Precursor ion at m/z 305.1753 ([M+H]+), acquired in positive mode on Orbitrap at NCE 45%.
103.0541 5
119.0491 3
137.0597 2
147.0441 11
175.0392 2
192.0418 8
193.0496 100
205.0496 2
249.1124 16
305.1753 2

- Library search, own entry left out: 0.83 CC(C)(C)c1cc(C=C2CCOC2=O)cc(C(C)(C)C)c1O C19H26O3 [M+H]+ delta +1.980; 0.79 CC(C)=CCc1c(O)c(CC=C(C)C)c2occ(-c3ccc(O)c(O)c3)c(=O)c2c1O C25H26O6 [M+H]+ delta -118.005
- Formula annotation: C18H24O4
- Exercise: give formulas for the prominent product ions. 249.1124 C14H17O4+, 193.0496 C10H9O4+, 192.0418 C10H8O4+, 147.0441 C9H7O2+
- Known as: 7,8-dibutoxy-4-methyl-2H-chromen-2-one
- Which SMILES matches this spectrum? CCCCOc1ccc2c(C)cc(=O)oc2c1OCCCC
